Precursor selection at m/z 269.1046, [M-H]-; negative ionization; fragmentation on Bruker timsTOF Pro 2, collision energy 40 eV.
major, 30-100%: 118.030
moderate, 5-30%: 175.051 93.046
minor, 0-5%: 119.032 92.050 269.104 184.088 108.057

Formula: C14H14N4O2
Smiles: O=C(Nc1cccc(C(=O)NC)c1)c1ccnc(C)n1
